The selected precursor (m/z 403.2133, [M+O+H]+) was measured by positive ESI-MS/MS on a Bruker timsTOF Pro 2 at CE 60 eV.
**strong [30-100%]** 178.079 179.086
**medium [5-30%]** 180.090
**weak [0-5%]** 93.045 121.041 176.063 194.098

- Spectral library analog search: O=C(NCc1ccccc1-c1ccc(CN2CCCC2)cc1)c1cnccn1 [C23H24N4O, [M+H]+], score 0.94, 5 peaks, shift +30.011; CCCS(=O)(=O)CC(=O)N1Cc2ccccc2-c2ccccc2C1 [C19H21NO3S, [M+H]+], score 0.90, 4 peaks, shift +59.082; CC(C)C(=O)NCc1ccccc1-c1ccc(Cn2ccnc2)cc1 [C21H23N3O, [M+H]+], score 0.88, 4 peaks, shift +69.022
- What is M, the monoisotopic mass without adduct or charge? 386.2107
- Possible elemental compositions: C24H26N4O (+1.2 ppm), C17H36Cl2N2O3 (+2.1 ppm), C16H33F2N2O4P (-9.0 ppm), C17H33ClF2N2O3 (-9.5 ppm); 64 CHNOPSFCl formulas within 10 ppm
- Molecular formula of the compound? C24H26N4O
- Which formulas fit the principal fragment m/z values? 179.086 C14H11+, 178.079 C14H10+
- Any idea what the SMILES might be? c1nc(C(=O)NCc2ccccc2-c2ccc(CN3CCCC3)cc2)cnc1C
